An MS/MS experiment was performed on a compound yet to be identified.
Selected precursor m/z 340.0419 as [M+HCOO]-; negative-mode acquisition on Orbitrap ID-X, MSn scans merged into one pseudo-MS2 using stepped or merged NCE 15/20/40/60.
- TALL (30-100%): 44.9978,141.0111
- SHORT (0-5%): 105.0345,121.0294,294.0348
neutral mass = 295.0434
fragments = 141.0111 C7H6ClO-
formula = C14H14ClNO2S
rdbe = 8
groups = amide; benzene ring; thiophene; aryl chloride
smiles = Cc1cc(Cl)ccc1OCCNC(=O)c1cccs1
